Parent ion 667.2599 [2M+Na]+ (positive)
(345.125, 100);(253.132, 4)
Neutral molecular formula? C16H22N2O3S. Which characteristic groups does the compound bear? amide; sulfonamide; benzene ring; pyrrolidine. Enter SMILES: c1ccc(C)cc1C1CCCN1C(=O)CN1CCCS1(=O)=O. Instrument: Bruker timsTOF Pro 2. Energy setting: 20/40/60 eV combined. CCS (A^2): 250.2.
